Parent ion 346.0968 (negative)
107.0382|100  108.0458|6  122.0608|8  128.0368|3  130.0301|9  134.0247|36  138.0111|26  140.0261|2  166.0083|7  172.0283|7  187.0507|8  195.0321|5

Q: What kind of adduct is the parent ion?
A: [M-H]-
Q: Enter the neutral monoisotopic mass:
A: 347.1037
Q: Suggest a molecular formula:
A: C17H18ClN3O3
Q: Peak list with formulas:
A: 138.0111 C7H5ClN-, 134.0247 C7H4NO2-, 130.0301 C8H4NO-
Q: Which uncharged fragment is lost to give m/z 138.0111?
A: C10H12N2O3
Q: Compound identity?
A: 4-chloro-3-({[(2-methoxyphenyl)carbamoyl]methyl}amino)-N-methylbenzamide
Q: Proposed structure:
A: CNC(=O)c1ccc(Cl)c(NCC(=O)Nc2ccccc2OC)c1
Q: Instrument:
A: Bruker timsTOF Pro 2
Q: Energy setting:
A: 40 eV
Q: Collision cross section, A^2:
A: 177.8
